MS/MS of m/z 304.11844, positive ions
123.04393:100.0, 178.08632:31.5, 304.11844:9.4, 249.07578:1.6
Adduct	[M+H]+
Candidate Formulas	C8H19ClFN5O4 (+0.7 ppm), C9H23ClN3O4P (-1.0 ppm), C16H17NO5 (+1.6 ppm), C11H18ClF4N3 (-4.5 ppm); 17 CHNOPSFCl formulas within 5 ppm
Formula	C16H17NO5
Smiles	c1(C(=O)N2CC(Oc3cc(C)oc(=O)c3)C2)cc(C)oc1C
Instrument	Orbitrap ID-X
Collision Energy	NCE 15
